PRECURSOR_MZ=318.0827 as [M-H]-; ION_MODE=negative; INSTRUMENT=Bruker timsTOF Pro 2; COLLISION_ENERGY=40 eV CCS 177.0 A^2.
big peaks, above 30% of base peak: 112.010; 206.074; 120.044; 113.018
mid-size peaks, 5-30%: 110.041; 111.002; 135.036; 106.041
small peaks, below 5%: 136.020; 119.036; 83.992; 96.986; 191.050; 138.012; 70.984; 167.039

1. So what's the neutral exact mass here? 319.0903
2. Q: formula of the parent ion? C14H13FN5OS-
3. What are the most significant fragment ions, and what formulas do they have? 138.012 C5H4N3S-; 135.036 C7H4FN2-; 120.044 C7H6NO-; 110.041 C6H5FN-
4. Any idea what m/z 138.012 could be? C5H4N3S-
5. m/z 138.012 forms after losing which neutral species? C9H9FN2O
6. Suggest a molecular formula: C14H14FN5OS
7. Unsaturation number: 10
8. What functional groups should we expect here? amide, aniline nitrogen, benzene ring, imidazole, aryl fluoride
9. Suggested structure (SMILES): Cc1cn2nc(N(C)CC(=O)Nc3cccc(F)c3)sc2n1
